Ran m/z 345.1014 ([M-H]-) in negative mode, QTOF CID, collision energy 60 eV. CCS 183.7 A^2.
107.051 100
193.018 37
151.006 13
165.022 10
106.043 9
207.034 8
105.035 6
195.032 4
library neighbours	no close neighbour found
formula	C18H19ClN2O3
fragments	193.018 C9H6ClN2O-; 151.006 C7H4ClN2-; 107.051 C7H7O-
smiles	CC(=O)Nc1ccc(Cl)c(C(=O)NCCOc2ccc(C)cc2)c1
